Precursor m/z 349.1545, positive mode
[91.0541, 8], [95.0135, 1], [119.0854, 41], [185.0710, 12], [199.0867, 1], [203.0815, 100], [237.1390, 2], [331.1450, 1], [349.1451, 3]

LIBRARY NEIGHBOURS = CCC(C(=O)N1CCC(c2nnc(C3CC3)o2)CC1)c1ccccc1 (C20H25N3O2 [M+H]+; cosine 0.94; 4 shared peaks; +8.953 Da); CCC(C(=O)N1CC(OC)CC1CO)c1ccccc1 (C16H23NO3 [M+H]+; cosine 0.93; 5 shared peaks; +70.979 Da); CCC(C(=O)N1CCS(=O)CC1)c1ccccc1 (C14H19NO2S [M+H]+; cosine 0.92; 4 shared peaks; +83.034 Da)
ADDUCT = [M+H]+
NEUTRAL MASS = 348.1474
FORMULA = C21H20N2O3
FRAGMENTS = 203.0815 C11H11N2O2+, 185.0710 C11H9N2O+, 119.0854 C9H11+
DIAGNOSTIC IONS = 91.0541 = benzyl/tropylium
SMILES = CCC(C(=O)Nc1ccccc1NC(=O)c1ccco1)c1ccccc1
INSTRUMENT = Orbitrap ID-X
COLLISION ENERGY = NCE 20
